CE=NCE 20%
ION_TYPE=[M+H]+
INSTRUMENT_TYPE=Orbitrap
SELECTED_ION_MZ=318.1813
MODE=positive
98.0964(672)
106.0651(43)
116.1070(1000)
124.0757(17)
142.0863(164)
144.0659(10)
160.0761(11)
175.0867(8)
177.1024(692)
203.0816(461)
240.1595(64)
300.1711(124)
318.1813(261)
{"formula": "C17H23N3O3", "smiles": "CC1(O)CCCN(C(=O)NC2CCN(c3ccccc3)C2=O)C1"}
